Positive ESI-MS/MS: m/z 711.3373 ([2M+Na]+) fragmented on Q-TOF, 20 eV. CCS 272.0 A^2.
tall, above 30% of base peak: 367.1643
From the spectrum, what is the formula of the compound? C19H24N2O4
